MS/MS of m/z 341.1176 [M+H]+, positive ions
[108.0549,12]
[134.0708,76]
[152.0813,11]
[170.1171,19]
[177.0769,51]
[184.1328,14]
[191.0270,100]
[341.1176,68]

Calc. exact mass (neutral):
340.1106
MolecularFormula:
C16H16N6OS
Present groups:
amide, thiazole, pyrimidine
SMILES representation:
Cc1nc(-n2cccc2)sc1C(=O)N1CC(Nc2ncccn2)C1
Instrument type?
Orbitrap ID-X
CE:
30% (normalized)
